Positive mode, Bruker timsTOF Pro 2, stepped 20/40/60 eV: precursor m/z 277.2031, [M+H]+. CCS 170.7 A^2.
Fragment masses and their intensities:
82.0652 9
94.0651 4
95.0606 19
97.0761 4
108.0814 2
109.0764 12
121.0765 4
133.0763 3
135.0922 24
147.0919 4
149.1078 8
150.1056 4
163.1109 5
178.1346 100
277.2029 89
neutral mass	276.1950
fragments	178.1346 C10H16N3+; 135.0922 C8H11N2+; 95.0606 C5H7N2+
formula	C15H24N4O
groups	amide; tertiary amine; piperidine; pyrazole
smiles	Cc1cc(C2CCCN(CC(=O)NCC3CC3)C2)n[nH]1
name	N-(cyclopropylmethyl)-2-[3-(5-methyl-1H-pyrazol-3-yl)piperidin-1-yl]acetamide
